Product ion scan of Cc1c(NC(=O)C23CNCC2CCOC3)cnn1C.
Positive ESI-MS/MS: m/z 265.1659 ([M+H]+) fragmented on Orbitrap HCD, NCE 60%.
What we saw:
m/z (Th) | Relative
126.0910 | 31
125.0593 | 29
112.0866 | 46
97.0645 | 100
95.0601 | 46
82.0648 | 88
81.0696 | 22
79.0539 | 60
69.0696 | 25
68.0492 | 53
67.0539 | 64
56.0493 | 31
